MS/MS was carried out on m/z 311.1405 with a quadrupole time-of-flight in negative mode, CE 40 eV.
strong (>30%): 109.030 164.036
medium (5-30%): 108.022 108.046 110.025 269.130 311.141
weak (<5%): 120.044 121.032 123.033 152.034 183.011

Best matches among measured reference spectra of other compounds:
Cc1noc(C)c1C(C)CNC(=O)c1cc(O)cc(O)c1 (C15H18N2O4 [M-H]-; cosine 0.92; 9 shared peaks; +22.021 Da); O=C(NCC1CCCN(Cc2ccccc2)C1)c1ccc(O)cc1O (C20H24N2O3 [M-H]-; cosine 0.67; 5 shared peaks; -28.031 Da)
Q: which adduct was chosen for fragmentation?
[M-H]-
Which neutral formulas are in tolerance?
C10H22ClFN6O2 (+0.3 ppm), C18H20N2O3 (+1.2 ppm), C13H21ClN6O (+4.0 ppm), C8H21FN8O2S (-4.6 ppm); 37 CHNOPSFCl formulas within 10 ppm
Which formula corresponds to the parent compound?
C18H20N2O3
Fragment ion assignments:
269.130 C16H17N2O2-; 164.036 C8H6NO3-; 109.030 C6H5O2-; 108.046 C6H6NO-; 108.022 C6H4O2-
Annotated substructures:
amide, phenol, aniline nitrogen, benzene ring
Which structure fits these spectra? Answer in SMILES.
CN1CCC(CNC(=O)c2cc(O)cc(O)c2)c2ccccc21
Which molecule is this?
3,5-dihydroxy-N-[(1-methyl-1,2,3,4-tetrahydroquinolin-4-yl)methyl]benzamide
